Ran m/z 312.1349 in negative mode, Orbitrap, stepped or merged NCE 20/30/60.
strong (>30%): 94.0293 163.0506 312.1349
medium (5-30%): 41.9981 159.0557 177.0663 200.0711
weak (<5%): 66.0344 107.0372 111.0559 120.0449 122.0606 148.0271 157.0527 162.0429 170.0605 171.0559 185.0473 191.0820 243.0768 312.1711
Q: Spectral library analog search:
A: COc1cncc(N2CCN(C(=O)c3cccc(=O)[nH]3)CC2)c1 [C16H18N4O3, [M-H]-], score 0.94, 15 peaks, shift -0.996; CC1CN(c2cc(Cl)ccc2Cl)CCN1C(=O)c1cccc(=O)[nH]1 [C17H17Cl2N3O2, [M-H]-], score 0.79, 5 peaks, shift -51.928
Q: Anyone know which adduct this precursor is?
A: [M-H]-
Q: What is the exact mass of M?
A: 313.1426
Q: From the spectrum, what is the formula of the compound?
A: C17H19N3O3
Q: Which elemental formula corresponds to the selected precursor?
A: C17H18N3O3-
Q: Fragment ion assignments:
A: 200.0711 C12H10NO2-; 177.0663 C9H9N2O2-; 163.0506 C8H7N2O2-; 94.0293 C5H4NO-; 41.9981 CNO-
Q: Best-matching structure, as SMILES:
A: COc1cccc(N2CCN(C(=O)c3cccc(=O)[nH]3)CC2)c1
Q: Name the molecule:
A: 6-[4-(3-methoxyphenyl)piperazine-1-carbonyl]-1,2-dihydropyridin-2-one
